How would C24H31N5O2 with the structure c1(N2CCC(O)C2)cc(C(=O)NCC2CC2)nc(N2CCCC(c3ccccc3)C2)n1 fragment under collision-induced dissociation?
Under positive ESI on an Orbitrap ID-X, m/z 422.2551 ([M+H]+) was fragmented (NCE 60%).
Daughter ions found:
70.0649:100[C4H8N+] 137.0709:75 187.1233:39 55.0541:34[C4H7+] 68.0492:16[C4H6N+] 238.1345:11[C15H16N3+] 160.1122:11[C11H14N+] 70.0285:11[C3H4NO+] 96.0442:10[C5H6NO+] 218.1044:9[C10H12N5O+] 68.0128:7[C3H2NO+] 91.0540:7[C7H7+] 323.1882:5[C19H23N4O+] 211.1237:4 236.1164:3 117.0699:3[C9H9+]
